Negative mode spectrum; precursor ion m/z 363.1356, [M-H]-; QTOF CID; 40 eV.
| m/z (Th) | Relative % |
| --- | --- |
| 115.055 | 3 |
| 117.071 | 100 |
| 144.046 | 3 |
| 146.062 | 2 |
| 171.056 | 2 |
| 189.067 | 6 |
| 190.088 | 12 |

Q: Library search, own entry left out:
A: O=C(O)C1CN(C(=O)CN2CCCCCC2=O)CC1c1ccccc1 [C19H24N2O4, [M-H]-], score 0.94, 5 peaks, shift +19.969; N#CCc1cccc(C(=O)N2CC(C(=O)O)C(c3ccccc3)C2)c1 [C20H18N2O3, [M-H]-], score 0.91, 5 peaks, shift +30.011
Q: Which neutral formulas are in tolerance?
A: C14H25F4O4P (+0.6 ppm), C21H20N2O4 (+1.6 ppm), C9H20F4N8OS (+3.3 ppm), C12H25N6O3PS (-4.9 ppm), C20H23F2O2P (+6.9 ppm); 98 CHNOPSFCl formulas within 10 ppm
Q: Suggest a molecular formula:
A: C21H20N2O4
Q: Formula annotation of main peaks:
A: 190.088 C11H12NO2-; 189.067 C10H9N2O2-; 144.046 C9H6NO-; 117.071 C9H9-
Q: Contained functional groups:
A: carboxylic acid; amide; lactam; benzene ring; pyrrolidine
Q: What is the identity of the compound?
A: rac-(3R,4R)-1-[2-(1-oxo-2,3-dihydro-1H-isoindol-2-yl)acetyl]-4-phenylpyrrolidine-3-carboxylic acid
Q: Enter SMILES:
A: O=C(O)C1CN(C(=O)CN2Cc3ccccc3C2=O)CC1c1ccccc1
